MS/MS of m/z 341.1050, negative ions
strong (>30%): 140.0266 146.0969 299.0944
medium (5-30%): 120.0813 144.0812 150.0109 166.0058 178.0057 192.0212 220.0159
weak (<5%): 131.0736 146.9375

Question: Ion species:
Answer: [M-H]-
Question: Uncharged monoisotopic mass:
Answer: 342.1135
Question: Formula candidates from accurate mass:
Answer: C13H20F2O8 (-1.0 ppm), C12H24ClN2O5P (+3.3 ppm), C19H19ClN2O2 (-3.6 ppm), C10H21ClFN6O2P (-3.9 ppm), C16H22O6S (-4.2 ppm); 41 CHNOPSFCl formulas within 5 ppm
Question: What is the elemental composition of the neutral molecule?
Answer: C19H19ClN2O2
Question: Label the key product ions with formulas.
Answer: 299.0944 C17H16ClN2O-, 146.0969 C10H12N-, 140.0266 C7H7ClN-
Question: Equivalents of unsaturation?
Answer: 11
Question: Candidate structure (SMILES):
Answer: O=C1C(Nc2ccc(CC)cc2)CC(=O)N1c1ccc(Cl)cc1C
Question: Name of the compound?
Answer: 1-(4-chloro-2-methylphenyl)-3-(4-ethylanilino)-2,5-pyrrolidinedione
Question: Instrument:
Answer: Orbitrap ID-X, MSn scans merged into one pseudo-MS2
Question: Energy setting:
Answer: stepped or merged NCE 15/20/40/60
